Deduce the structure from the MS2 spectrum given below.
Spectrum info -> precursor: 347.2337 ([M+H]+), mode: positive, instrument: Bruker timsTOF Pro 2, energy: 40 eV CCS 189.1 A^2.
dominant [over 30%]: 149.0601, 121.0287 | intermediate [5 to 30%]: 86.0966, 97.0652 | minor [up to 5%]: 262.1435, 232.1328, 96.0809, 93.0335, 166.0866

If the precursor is [M+H]+, then M = 347.2337 - 1.0073 = 346.2264 Da.
Of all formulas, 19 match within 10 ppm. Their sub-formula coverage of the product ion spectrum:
C13H30N8OS +0.3 ppm, 100%
C20H30N2O3 +2.3 ppm, 100%
C15H31ClN6O +4.7 ppm, 99%
C13H27FN8O2 +6.7 ppm, 19%
C15H28F2N6O -8.2 ppm, 97%
Result: C20H30N2O3 (+2.3 ppm, RDBE 7). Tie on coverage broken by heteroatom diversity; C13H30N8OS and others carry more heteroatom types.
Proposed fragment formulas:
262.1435 C15H20NO3+, loss of piperidine (C5H11N)
149.0601 C9H9O2+, loss of C11H22N2O
121.0287 C7H5O2+, loss of C13H26N2O
97.0652 C6H9O+, loss of C14H22N2O2
86.0966 C5H12N+, loss of C15H19NO3
Product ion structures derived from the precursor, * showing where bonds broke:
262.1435 *C1(CNC(=O)c2ccc(OCC)cc2)CCOCC1
149.0601 *C(=O)c1ccc(OCC)cc1
121.0287 *Oc1ccc(C(*)=O)cc1
97.0652 *CC1(*)CCOCC1
The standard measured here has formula C20H30N2O3 and structure CCOc1ccc(C(=O)NCC2(N3CCCCC3)CCOCC2)cc1.
